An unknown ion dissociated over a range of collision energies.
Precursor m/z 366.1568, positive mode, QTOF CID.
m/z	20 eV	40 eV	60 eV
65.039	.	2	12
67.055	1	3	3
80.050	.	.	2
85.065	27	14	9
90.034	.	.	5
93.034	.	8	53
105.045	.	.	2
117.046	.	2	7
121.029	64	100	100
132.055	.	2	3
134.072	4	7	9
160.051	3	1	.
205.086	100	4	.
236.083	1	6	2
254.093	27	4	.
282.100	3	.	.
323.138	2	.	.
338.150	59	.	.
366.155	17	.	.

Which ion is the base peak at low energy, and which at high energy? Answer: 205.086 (C12H13O3+) and 121.029 (C7H5O2+), respectively.
Question: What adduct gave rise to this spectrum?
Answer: [M+H]+
Question: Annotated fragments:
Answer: 205.086 C12H13O3+; 121.029 C7H5O2+; 93.034 C6H5O+; 85.065 C5H9O+; 65.039 C5H5+
Question: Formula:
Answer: C19H19N5O3
Question: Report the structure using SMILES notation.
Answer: O=C(Nc1cccc(-n2cnnn2)c1)c1ccc(OCC2CCCO2)cc1
